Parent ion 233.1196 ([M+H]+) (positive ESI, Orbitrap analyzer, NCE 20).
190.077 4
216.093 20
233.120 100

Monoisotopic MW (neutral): 232.1124. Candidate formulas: C12H13FN4 (-0.4 ppm), C11H20O3S (-4.3 ppm). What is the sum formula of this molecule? C12H13FN4. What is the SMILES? NC1CCc2nnc(-c3ccccc3F)n2C1.
